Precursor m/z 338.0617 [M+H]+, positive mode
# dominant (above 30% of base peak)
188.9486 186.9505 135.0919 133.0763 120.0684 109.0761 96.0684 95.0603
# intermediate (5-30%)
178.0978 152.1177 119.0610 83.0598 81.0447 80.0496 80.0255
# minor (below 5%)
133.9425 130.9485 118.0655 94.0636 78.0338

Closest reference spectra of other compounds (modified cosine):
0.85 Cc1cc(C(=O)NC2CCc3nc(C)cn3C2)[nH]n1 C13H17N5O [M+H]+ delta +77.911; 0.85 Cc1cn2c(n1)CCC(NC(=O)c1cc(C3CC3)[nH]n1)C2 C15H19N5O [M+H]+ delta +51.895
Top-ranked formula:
C13H16BrN5O
Write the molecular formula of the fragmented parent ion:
C13H17BrN5O+
Which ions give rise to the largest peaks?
186.9505 C5H4BrN2O+; 178.0978 C9H12N3O+; 135.0919 C8H11N2+; 133.0763 C8H9N2+; 120.0684 C7H8N2+; 109.0761 C6H9N2+; 96.0684 C5H8N2+; 95.0603 C5H7N2+
Write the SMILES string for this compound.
Cc1cn2c(n1)CCC(NC(=O)c1[nH]nc(C)c1Br)C2
Instrument:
Bruker timsTOF Pro 2
CE:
60 eV
Collision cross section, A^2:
169.4
